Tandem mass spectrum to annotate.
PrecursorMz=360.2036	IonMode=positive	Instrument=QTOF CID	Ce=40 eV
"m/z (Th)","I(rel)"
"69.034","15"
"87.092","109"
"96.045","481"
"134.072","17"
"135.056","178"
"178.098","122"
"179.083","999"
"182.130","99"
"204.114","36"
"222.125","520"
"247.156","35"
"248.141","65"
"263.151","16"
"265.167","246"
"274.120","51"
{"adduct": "[M+H]+", "formula": "C18H25N5O3", "smiles": "Cc1ocnc1CN1CCN(C(=O)c2n[nH]c3c2CC(C)OC3C)CC1"}
